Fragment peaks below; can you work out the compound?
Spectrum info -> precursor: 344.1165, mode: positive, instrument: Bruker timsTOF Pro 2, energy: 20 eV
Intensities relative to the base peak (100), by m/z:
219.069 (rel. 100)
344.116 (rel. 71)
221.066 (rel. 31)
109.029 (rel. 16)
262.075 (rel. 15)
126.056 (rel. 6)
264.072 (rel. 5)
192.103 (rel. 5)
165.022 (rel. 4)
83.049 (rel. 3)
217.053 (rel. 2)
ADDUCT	[M+H]+
NEUTRAL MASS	343.1088
PRECURSOR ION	C18H19ClN3O2+
FRAGMENTS	262.075 C13H13ClN3O+; 219.069 C12H12ClN2+; 192.103 C11H14NO2+; 126.056 C6H8NO2+; 109.029 C6H5O2+
FORMULA	C18H18ClN3O2
RDBE	11
GROUPS	amide; aniline nitrogen; nitrile; benzene ring; piperidine; furan; aryl chloride
SMILES	Cc1ccoc1C(=O)NC1CCN(c2ccc(Cl)cc2C#N)CC1
